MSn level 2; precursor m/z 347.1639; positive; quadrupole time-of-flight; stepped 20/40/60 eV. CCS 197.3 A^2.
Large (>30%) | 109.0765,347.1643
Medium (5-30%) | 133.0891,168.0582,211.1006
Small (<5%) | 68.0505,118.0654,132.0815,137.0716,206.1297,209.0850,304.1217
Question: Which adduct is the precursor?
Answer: [M+H]+
Question: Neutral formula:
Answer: C18H23ClN4O
Question: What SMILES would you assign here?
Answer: Cc1n[nH]c(C)c1CC(=O)N1CCN(c2cccc(Cl)c2C)CC1
